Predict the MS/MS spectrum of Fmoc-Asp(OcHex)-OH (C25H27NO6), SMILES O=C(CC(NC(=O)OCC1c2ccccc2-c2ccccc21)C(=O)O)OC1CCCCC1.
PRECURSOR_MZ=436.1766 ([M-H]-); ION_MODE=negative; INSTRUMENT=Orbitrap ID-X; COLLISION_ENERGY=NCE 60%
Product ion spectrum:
BEGIN PEAKS
* 41.9979 -> 7 (CNO-),
* 71.0130 -> 31 (C3H3O2-),
* 96.9921 -> 100 (C4HO3-),
* 97.0649 -> 25 (C6H9O-),
* 99.0807 -> 11 (C6H11O-),
* 114.0186 -> 15 (C4H4NO3-),
* 125.0963 -> 5 (C8H13O-),
* 197.0800 -> 14 (C10H13O4-)
END PEAKS
